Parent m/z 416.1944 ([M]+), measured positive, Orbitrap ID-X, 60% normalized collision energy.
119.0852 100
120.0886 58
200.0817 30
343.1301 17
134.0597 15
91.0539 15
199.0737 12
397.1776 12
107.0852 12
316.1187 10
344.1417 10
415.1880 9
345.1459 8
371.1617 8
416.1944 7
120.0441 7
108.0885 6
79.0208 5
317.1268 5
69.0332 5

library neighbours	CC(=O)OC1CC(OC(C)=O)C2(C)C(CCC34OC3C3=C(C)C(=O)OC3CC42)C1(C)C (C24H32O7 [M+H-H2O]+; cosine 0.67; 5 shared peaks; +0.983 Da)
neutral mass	416.1961
formula	C23H24N6O2
class	Organoheterocyclic compounds > Piperidines > Phenylpiperidines
smiles	CN1c2ccccc2C(=O)Nc2cnc(Nc3ccc(N4CCC(O)CC4)cc3)nc21
name	XMD16-5
